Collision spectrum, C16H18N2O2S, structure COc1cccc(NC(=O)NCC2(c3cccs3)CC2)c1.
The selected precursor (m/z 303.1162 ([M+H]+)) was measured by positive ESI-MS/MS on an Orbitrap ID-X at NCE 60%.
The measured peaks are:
m=56.0492 h=18
m=58.9947 h=10
m=65.0382 h=13 <C5H5+>
m=70.0647 h=17 <C4H8N+>
m=97.0102 h=100 <C5H5S+>
m=99.0259 h=33
m=103.0537 h=11
m=109.0102 h=23 <C6H5S+>
m=124.0752 h=9 <C7H10NO+>
m=125.0289 h=22 <C6H7NS+>
m=137.0415 h=24 <C8H9S+>
m=154.0680 h=9 <C8H12NS+>
